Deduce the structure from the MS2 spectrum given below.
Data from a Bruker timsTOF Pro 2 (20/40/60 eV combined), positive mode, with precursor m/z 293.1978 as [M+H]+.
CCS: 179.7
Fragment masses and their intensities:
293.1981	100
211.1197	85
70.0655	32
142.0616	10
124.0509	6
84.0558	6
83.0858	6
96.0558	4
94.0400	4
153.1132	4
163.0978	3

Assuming [M+H]+, what neutral mass results? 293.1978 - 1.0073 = 292.1905 Da.
Got 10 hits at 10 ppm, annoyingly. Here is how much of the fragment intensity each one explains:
C15H24N4O2 +2.0 ppm, 100%
C13H29N2O3P -3.6 ppm, 100%
C10H25ClN8 +5.0 ppm, 91%
C8H21FN10O +7.3 ppm, 92%
Candidate C15H24N4O2 preferred (+2.0 ppm, RDBE 6); candidates such as C13H29N2O3P achieve the same coverage only with more heteroatom kinds.
Interpreting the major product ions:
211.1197 C9H15N4O2+, loss of C6H10
142.0616 C5H8N3O2+, loss of C10H17N
124.0509 C5H6N3O+, loss of C10H19NO
84.0558 C3H6N3+, loss of C12H19NO2
70.0655 C4H8N+, loss of C11H17N3O2; pyrrolinium (proline/pyrrolidine immonium)
Observed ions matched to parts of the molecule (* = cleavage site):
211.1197 *OCC(=O)Nc1ccn(C2CCNC2)n1
142.0616 *OCC(=O)Nc1ccn(*)n1
124.0509 *CC(=O)Nc1ccn(*)n1
84.0558 *Nc1ccn(*)n1
Spectrum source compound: O=C(COC1CCCCC1)Nc1ccn(C2CCNC2)n1, C15H24N4O2.
